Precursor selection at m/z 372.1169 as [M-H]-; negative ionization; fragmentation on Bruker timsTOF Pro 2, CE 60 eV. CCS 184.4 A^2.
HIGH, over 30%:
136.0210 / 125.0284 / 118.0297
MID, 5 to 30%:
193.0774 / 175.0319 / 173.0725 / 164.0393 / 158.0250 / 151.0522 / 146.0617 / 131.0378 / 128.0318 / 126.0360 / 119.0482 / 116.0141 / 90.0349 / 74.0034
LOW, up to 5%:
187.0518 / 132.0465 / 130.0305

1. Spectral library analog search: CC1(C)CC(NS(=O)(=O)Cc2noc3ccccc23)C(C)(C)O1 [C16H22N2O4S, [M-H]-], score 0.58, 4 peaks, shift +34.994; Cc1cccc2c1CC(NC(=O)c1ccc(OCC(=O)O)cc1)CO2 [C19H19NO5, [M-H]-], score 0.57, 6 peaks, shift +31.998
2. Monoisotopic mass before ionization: 373.1238
3. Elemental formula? C19H17F2N3O3
4. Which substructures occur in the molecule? amide, benzene ring, aryl fluoride
5. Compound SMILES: CCN(CC(=O)Nc1c(F)cccc1F)C(=O)Cc1noc2ccccc12
